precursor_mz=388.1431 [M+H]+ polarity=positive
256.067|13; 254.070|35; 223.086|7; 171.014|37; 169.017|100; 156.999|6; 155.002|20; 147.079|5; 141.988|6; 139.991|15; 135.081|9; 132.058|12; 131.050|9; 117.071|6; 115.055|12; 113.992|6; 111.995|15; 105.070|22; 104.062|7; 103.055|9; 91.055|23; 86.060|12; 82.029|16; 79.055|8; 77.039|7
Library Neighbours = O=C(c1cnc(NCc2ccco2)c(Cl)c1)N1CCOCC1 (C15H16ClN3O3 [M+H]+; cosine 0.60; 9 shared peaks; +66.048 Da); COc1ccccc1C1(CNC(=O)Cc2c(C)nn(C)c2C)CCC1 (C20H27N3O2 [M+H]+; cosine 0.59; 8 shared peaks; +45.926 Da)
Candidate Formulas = C20H22ClN3O3 (+2.2 ppm), C13H24F2N3O6P (-3.2 ppm), C11H26N5O6PS (+4.3 ppm), C13H27ClFN5OS2 (+7.4 ppm), C10H17F4N9O3 (-8.3 ppm); 109 CHNOPSFCl formulas within 10 ppm
Formula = C20H22ClN3O3
Fragments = 254.070 C11H13ClN3O2+, 169.017 C7H6ClN2O+, 91.055 C7H7+
Diagnostic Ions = 91.055 = benzyl/tropylium
Smiles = COc1cccc2c1CCN(c1ncc(C(=O)N3CCOCC3)cc1Cl)C2
Instrument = Bruker timsTOF Pro 2
Collision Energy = 60 eV
Ccs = 196.0
